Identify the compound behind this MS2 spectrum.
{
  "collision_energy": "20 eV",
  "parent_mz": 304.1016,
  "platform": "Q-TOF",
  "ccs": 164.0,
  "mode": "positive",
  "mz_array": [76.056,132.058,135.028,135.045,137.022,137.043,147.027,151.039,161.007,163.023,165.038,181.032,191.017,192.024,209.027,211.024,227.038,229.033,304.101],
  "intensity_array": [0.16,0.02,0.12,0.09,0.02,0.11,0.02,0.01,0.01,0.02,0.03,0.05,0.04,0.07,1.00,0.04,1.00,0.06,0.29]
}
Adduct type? [M+H]+. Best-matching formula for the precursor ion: C13H19FNO4S+. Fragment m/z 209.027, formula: C10H9O3S+. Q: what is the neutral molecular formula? C13H18FNO4S. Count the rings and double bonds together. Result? 5. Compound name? 3-[(2-fluoroethyl)(methyl)sulfamoyl]-4-(propan-2-yl)benzoic acid. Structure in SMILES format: CC(C)c1ccc(C(=O)O)cc1S(=O)(=O)N(C)CCF.
